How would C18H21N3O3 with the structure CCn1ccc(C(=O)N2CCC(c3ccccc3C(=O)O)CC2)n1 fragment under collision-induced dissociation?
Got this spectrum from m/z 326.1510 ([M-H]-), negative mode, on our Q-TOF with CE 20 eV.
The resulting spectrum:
**strong, above 30% of base peak** 282.1619 [C17H20N3O-]	326.1517 [C18H20N3O3-]
**medium, 5-30%** 95.0622 [C5H7N2-]	186.0926 [C12H12NO-]
**weak, below 5%** 131.0867 [C10H11-]	164.0823 [C8H10N3O-]
